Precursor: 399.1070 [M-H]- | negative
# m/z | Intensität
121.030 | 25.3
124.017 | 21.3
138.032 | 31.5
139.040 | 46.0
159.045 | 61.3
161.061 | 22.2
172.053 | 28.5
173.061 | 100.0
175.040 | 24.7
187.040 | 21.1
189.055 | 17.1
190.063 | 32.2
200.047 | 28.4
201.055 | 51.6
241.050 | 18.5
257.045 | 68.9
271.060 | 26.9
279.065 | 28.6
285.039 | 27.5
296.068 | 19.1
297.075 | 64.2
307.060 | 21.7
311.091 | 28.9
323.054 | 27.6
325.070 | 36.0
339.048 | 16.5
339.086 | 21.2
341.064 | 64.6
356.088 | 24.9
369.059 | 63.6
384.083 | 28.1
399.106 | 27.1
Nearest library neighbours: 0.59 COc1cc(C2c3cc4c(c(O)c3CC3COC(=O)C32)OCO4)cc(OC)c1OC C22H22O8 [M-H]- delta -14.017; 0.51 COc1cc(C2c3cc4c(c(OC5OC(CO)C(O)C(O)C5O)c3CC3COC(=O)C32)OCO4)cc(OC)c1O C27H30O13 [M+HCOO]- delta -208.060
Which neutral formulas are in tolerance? C15H29O6PS2 (-0.1 ppm), C11H22Cl2N8O4 (+0.4 ppm), C16H29ClO5S2 (-0.5 ppm), C10H21F5N6OS2 (+1.1 ppm), C21H20O8 (-3.9 ppm); 94 CHNOPSFCl formulas within 5 ppm
Top-ranked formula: C21H20O8
Likely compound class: Lignans, neolignans and related compounds / Lignan lactones
Biosynthesis-based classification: Shikimates and Phenylpropanoids > Lignans
Structural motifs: lactone; phenol; methoxy; benzene ring
What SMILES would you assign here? O1COc2c1cc1c(c2O)CC2COC(=O)C2C1c1cc(OC)c(O)c(OC)c1
What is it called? 4-hydroxy-9-(4-hydroxy-3,5-dimethoxy-phenyl)-5a,6,8a,9-tetrahydro-5H-isobenzofuro[6,5-f][1,3]benzodioxol-8-one
Most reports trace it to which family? Berberidaceae
MS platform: Orbitrap ID-X
CE: NCE 45
